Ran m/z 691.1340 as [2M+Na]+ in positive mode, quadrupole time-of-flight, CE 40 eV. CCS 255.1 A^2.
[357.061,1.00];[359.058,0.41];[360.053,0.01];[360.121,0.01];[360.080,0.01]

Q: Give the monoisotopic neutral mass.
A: 334.0720
Q: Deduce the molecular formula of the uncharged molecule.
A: C16H15ClN2O4
